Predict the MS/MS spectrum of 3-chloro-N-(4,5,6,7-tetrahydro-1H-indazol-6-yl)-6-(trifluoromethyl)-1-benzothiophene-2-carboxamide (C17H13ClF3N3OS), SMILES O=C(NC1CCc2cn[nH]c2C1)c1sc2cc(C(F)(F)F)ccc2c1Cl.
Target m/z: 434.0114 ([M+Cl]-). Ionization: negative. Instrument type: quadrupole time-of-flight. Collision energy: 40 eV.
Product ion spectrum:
162.0660=211 (C8H8N3O-)
162.0707=63
234.9617=999 (C9H3ClF3S-)
